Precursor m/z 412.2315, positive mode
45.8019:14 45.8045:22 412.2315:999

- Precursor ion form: [M+H]+
- Possible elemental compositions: C20H28F3N5O (-0.9 ppm), C17H35ClFN5OS (+1.8 ppm), C20H34ClN5S (+4.6 ppm); 27 CHNOPSFCl formulas within 5 ppm
- Neutral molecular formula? C20H28F3N5O
- Instrument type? Orbitrap ID-X
- Collision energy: NCE 20
